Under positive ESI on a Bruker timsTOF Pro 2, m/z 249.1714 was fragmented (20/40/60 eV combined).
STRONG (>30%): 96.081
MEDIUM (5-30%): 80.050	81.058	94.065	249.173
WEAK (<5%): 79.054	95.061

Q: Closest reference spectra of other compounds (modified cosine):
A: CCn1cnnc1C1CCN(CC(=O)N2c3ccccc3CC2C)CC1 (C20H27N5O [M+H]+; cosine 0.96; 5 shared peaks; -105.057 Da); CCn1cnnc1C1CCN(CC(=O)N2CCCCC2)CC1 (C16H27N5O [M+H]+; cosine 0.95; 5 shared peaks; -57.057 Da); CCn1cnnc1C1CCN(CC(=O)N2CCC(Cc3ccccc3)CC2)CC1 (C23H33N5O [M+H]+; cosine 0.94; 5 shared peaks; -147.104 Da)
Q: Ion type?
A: [M+H-CH3OH]+
Q: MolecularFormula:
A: C14H24N4O2
Q: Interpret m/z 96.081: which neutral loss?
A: C7H11N3O
Q: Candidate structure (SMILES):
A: COC(C(=O)N(C)C1CCN(C)CC1)c1cnn(C)c1
